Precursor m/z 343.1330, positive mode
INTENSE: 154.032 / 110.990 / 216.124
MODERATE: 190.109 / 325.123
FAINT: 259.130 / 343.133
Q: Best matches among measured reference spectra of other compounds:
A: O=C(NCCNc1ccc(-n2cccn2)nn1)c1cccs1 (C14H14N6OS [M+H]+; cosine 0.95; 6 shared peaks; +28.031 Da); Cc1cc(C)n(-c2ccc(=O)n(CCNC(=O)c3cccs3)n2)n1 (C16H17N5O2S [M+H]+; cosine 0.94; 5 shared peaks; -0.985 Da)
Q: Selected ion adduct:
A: [M+H]+
Q: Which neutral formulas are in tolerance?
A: C14H28FO2PS2 (+1.4 ppm), C16H18N6OS (-1.6 ppm), C10H17F3N6O4 (-1.8 ppm); 38 CHNOPSFCl formulas within 5 ppm
Q: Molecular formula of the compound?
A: C16H18N6OS
Q: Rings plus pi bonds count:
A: 11
Q: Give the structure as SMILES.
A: Cc1cc(C)n(-c2ccc(NCCNC(=O)c3cccs3)nn2)n1
Q: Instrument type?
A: Orbitrap ID-X
Q: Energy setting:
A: 45% (normalized)
